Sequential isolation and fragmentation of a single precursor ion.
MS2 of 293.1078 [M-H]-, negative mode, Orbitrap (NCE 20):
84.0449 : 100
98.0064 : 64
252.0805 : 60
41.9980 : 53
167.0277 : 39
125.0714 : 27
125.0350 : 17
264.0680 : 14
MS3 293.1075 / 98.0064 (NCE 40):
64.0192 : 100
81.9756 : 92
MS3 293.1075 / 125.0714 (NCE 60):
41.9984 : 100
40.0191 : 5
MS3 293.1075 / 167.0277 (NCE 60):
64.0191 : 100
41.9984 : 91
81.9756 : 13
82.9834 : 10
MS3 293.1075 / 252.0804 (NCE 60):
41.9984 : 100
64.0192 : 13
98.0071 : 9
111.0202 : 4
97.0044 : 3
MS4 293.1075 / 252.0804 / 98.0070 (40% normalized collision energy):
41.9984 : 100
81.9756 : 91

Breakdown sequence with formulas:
C13H17N4O2S-, minus C9H13N3O2 gives C4H4NS-
C13H17N4O2S-, minus C7H8N2OS gives C6H9N2O-
C13H17N4O2S-, minus C6H10N2O gives C7H7N2OS-
C13H17N4O2S-, minus C2H3N gives C11H14N3O2S-, minus C7H10N2O2 gives C4H4NS-
Provide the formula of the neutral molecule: C13H18N4O2S
Name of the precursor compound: 3-(5-ethyl-3-methyl-1,2-oxazol-4-yl)-1-[1-(5-methyl-1,3-thiazol-2-yl)ethyl]urea
Enter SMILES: CCc1onc(C)c1NC(=O)NC(C)c1ncc(C)s1
